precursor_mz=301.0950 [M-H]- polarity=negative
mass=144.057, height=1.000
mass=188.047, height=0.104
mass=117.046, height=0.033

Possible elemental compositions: C14H14N4O4 (+2.6 ppm), C11H18ClF3N2O2 (+4.6 ppm), C9H20FN2O6P (-6.7 ppm); 48 CHNOPSFCl formulas within 10 ppm
Formula: C14H14N4O4
Putative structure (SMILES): O=C(O)C1COCCN1C(=O)c1ccc(-n2cncn2)cc1
Which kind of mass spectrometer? Bruker timsTOF Pro 2
CE: 40 eV
CCS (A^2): 174.4
